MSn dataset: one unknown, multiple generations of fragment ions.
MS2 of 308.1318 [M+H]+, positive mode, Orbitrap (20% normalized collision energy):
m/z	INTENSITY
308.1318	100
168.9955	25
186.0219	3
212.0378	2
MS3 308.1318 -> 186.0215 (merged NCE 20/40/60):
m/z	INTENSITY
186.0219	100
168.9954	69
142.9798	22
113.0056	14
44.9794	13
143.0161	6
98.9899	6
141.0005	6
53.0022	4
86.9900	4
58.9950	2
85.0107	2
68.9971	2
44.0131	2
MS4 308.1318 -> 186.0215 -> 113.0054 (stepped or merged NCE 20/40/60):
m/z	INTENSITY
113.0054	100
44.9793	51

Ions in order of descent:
C16H22NO3S+ -(C9H14)-> C7H8NO3S+ -(C2H3NO2)-> C5H5OS+
FORMULA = C16H21NO3S
SMILES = CC1CC2CCCCC2N1C(=O)c1scc2c1OCCO2
